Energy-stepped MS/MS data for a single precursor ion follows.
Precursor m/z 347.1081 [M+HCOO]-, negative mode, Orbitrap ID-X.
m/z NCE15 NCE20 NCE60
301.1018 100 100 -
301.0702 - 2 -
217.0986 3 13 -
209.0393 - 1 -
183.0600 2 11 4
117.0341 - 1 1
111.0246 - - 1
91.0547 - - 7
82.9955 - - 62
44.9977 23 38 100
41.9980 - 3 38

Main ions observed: 301.1018 C16H17N2O2S-, 217.0986 C12H13N2O2-, 183.0600 C8H11N2OS-, 82.9955 C4H3S-, 41.9980 CNO-
Which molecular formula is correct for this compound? C16H18N2O2S
Report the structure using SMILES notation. O=C(Cc1ccccc1)NCCCNC(=O)c1cccs1
